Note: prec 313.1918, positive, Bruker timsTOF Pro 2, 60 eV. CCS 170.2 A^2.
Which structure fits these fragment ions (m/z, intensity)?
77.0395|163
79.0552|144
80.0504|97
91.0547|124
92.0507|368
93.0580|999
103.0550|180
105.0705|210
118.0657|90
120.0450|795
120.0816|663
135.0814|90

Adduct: [M+H]+
Formula: C19H24N2O2
Smiles: COc1ccc(CCNC(=O)C(c2ccncc2)C(C)C)cc1
